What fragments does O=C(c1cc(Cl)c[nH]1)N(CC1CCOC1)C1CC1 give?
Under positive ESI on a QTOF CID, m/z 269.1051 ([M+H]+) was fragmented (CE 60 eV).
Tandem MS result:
strong (>30%): 99.995 [C4H3ClN+] 127.990 [C5H3ClNO+]
medium (5-30%): 70.065 [C4H8N+] 72.984
weak (<5%): 78.034 [C5H4N+] 104.048 [C7H6N+] 105.058 [C7H7N+] 113.015
CCS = 159.5
